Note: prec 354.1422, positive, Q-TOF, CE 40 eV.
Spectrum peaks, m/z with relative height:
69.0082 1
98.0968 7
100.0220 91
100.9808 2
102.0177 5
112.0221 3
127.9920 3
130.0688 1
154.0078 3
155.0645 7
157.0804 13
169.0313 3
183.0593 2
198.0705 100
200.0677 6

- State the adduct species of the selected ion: [M+H]+
- What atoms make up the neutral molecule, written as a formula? C15H23N5OS2
- Proposed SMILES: CCC(CC)c1nnc(NC(=O)N(CC)CCc2nccs2)s1
